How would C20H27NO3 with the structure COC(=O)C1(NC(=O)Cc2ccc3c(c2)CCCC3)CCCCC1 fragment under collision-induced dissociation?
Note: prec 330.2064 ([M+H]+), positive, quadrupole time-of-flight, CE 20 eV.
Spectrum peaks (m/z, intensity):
{98.097=71 141.091=5 145.101=24 158.118=92 270.185=100 298.180=18 330.207=23}
Collision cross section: 176.9
